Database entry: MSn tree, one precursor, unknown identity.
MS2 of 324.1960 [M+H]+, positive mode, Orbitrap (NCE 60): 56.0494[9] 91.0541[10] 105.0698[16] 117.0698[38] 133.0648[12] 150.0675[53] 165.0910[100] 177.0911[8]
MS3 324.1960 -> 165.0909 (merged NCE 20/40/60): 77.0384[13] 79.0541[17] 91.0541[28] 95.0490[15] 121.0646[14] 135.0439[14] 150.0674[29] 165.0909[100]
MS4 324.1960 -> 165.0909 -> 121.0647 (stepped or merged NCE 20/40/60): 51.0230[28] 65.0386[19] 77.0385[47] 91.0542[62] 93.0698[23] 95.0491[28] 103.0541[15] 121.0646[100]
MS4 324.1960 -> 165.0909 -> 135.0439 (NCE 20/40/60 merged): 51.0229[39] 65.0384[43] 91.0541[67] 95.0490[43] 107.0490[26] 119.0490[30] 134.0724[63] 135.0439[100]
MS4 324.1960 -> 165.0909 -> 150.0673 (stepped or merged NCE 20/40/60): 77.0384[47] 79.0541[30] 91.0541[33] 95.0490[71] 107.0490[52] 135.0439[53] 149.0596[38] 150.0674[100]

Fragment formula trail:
C21H26NO2+ -(C11H13N)-> C10H13O2+ -(C2H4O)-> C8H9O+
C21H26NO2+ -(C11H13N)-> C10H13O2+ -(C2H6)-> C8H7O2+
C21H26NO2+ -(C11H13N)-> C10H13O2+ -(CH3)-> C9H10O2+
1. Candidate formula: C21H25NO2
2. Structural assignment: COc1cc2c(cc1OC)C1CC(c3ccccc3)CCN1CC2
